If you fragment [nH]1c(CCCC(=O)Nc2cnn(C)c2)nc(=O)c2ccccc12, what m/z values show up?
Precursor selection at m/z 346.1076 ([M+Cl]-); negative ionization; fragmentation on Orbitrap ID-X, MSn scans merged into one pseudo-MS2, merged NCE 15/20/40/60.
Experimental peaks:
Small peaks, below 5%: 141.0458. Mid-size peaks, 5-30%: 213.0667, 41.9984, 41.0031, 40.0191. Big peaks, above 30% of base peak: 310.1308, 171.0562, 159.0562.
